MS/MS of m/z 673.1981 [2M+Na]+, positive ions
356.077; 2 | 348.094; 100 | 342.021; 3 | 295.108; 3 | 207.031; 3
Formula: C15H14F3N3O2
Instrument: Bruker timsTOF Pro 2
Collision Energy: 40 eV
Ccs: 241.8
